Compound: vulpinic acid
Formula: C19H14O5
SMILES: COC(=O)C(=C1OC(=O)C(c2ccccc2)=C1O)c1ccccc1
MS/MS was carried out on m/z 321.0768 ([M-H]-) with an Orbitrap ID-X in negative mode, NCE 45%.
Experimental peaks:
[93.0338,63]
[101.0390,160]
[117.0339,272]
[190.0778,320]
[217.0656,29]
[219.0804,81]
[234.0676,534]
[249.0909,1000]
[262.0624,278]
[321.0773,29]
